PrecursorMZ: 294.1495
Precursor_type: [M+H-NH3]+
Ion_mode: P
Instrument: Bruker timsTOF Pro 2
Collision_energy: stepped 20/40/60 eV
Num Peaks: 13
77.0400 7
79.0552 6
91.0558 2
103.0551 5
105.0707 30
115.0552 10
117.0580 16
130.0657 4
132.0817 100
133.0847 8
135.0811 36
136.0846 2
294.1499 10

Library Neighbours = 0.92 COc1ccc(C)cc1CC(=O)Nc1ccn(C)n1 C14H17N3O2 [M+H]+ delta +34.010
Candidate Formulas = C13H28Cl2N4 (-1.1 ppm), C16H23FN2O3 (-1.6 ppm), C19H22N2O2 (+2.1 ppm), C11H27ClN6S (-6.0 ppm), C14H22F4N2O (+6.3 ppm); 26 CHNOPSFCl formulas within 10 ppm
Formula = C19H22N2O2
Fragments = 135.0811 C9H11O+; 132.0817 C9H10N+; 105.0707 C8H9+
Diagnostic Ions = 91.0558 = benzyl/tropylium; 77.0400 = phenyl
Rdbe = 10
Groups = amide, methoxy, primary amine, benzene ring
Smiles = COc1ccc(C)cc1CC(=O)NC1Cc2ccccc2C1N
Name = N-[(1R,2R)-1-amino-2,3-dihydro-1H-inden-2-yl]-2-(2-methoxy-5-methylphenyl)acetamide
